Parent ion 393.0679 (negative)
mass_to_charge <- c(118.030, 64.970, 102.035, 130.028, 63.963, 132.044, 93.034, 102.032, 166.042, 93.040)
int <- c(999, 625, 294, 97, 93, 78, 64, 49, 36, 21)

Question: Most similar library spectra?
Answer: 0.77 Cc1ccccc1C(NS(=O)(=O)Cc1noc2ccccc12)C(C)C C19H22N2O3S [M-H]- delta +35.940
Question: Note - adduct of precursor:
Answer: [M-H]-
Question: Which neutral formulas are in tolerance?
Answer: C18H19ClN2O4S (-0.6 ppm), C21H18ClF3S (-4.6 ppm), C17H24Cl2O4S (-5.2 ppm), C13H16ClF5N2O4 (+8.4 ppm); 211 CHNOPSFCl formulas within 10 ppm
Question: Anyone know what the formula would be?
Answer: C18H19ClN2O4S
Question: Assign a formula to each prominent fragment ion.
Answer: 166.042 C9H9ClN-, 132.044 C8H6NO-, 118.030 C7H4NO-, 102.035 C7H4N-, 64.970 HO2S-, 63.963 O2S-
Question: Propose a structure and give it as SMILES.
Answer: n1oc2ccccc2c1CS(=O)(=O)N(CCCO)Cc1cccc(Cl)c1
Question: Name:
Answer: 1-(1,2-benzoxazol-3-yl)-N-[(3-chlorophenyl)methyl]-N-(3-hydroxypropyl)methanesulfonamide
Question: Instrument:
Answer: Bruker timsTOF Pro 2
Question: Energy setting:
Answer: 60 eV
Question: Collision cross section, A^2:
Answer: 186.6
